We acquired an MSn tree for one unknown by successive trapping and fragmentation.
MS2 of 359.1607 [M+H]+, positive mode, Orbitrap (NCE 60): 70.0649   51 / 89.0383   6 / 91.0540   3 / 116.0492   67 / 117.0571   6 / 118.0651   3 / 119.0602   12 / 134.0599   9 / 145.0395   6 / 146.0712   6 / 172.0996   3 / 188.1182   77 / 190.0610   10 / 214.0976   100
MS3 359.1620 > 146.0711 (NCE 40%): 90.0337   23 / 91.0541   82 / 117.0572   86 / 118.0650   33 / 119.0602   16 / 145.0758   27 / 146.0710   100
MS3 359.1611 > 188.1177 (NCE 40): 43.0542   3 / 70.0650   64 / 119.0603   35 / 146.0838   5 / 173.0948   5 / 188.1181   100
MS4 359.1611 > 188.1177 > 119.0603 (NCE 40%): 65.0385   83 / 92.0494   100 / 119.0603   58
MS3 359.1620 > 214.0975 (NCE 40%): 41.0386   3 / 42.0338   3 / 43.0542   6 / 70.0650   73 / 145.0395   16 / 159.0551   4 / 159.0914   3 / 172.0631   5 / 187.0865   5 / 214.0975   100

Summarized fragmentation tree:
C20H19N6O+ -(C12H11N3O)-> C8H8N3+
C20H19N6O+ -(C9H5N3O)-> C11H14N3+
C20H19N6O+ -(C8H7N3)-> C12H12N3O+
{"formula": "C20H18N6O", "smiles": "n1cn(-c2ccc(NC(=O)c3cc(-c4ccccn4)n[nH]3)cc2)c(C)c1C"}
